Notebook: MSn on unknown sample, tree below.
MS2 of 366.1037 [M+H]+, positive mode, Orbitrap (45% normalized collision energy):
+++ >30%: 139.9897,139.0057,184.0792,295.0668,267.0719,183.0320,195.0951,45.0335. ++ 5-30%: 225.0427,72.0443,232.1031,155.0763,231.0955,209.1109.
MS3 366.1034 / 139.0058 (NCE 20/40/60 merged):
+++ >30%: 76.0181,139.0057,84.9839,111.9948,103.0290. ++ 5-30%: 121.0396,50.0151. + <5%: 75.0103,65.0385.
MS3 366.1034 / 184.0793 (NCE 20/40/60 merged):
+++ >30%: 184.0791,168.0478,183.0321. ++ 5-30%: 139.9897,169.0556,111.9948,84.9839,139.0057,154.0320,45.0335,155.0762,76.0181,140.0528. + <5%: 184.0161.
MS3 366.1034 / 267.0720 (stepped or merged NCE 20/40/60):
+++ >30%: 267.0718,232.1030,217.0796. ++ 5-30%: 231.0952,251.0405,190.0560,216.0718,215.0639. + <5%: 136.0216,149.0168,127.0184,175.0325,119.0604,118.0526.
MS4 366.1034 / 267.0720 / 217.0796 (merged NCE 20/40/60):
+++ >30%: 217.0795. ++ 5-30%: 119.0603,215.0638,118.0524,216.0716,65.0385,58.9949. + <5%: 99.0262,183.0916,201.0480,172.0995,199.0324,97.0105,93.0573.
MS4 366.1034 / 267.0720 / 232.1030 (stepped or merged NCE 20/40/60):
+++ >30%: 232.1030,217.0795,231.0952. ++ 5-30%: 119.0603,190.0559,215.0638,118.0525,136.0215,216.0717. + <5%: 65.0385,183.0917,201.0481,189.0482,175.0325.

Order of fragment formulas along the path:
C17H21ClN3O2S+, minus C11H17NO2S gives C6H4ClN2+
C17H21ClN3O2S+, minus C8H7ClN2O gives C9H14NOS+
formula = C17H20ClN3O2S
smiles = CC(C)(C)c1csc(C2CN(C(=O)c3ccncc3Cl)CCO2)n1
